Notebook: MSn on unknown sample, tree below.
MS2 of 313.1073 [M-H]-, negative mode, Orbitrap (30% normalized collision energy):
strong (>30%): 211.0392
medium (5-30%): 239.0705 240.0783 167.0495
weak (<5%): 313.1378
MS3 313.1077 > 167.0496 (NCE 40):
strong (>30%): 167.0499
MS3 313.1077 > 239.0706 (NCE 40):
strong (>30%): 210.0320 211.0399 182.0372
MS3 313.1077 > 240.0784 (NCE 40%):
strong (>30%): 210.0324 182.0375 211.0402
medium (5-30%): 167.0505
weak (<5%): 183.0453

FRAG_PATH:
C18H17O5- -(C3H6O2)-> C15H11O3-
C18H17O5- -(C3H5O2)-> C15H12O3-
formula: C18H18O5
smiles: c1c(C(=O)c2ccccc2C(=O)O)ccc(OCC)c1OCC
